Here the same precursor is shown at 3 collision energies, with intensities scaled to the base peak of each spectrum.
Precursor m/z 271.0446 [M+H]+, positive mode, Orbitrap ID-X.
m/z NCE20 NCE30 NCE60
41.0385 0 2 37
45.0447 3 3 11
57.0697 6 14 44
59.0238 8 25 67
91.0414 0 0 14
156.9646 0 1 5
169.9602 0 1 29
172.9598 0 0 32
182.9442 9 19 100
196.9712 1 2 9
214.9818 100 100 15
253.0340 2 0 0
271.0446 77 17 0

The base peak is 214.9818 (C7H8BrN2O+) when the collision energy is low and 182.9442 (C7H4BrO+) when it is high.
fragments: 214.9818 C7H8BrN2O+, 182.9442 C7H4BrO+, 169.9602 C6H5BrN+, 91.0414 C6H5N+, 59.0238 CH3N2O+, 57.0697 C4H9+, 45.0447 CH5N2+, 41.0385 C3H5+
formula: C11H15BrN2O
smiles: CCCCNNC(=O)c1ccc(Br)cc1
